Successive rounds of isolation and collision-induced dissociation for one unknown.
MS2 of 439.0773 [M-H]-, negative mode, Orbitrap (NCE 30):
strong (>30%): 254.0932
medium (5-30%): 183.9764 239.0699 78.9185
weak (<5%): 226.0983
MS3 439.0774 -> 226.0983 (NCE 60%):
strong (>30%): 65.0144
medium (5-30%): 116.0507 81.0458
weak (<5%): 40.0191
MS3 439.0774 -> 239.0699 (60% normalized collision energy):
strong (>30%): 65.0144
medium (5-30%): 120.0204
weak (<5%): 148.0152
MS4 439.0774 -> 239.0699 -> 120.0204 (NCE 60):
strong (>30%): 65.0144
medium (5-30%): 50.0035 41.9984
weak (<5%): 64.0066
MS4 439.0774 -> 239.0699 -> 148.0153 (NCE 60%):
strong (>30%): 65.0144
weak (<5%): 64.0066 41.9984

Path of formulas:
C21H20BrN4O2- -(C8H8BrNO)-> C13H12N3O-
C21H20BrN4O2- -(C8H11BrN)-> C13H9N3O2- -(C8H7O)-> C5H2N3O-
FORMULA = C21H21BrN4O2
SMILES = Cc1cc(Br)ccc1NC(=O)CN(C)C(=O)c1cc(Cc2ccccc2)[nH]n1
